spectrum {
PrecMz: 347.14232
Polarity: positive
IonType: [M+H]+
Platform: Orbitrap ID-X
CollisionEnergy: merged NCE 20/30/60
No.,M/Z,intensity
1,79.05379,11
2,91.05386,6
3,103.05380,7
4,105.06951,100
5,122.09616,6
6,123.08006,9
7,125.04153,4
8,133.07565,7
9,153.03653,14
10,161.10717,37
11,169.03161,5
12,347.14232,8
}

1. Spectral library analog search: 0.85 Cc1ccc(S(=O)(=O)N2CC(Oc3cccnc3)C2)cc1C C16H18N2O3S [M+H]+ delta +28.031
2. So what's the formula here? C18H22N2O3S
3. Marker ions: 91.05386 = benzyl/tropylium
4. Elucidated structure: Cc1ccc(C)c(S(=O)(=O)NCC(=O)NCCc2ccccc2)c1
